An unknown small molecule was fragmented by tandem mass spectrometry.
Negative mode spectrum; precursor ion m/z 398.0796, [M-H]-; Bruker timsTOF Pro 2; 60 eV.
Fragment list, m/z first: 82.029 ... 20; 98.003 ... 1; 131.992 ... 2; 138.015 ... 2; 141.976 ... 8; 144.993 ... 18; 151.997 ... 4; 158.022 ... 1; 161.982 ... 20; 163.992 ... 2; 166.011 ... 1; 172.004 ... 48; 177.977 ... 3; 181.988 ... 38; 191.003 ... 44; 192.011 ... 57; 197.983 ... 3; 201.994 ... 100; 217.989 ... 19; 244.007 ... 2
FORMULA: C17H16F3N3O3S
SMILES: Cc1cc(CN(C)C(=O)CC2Sc3ccc(C(F)(F)F)cc3NC2=O)no1
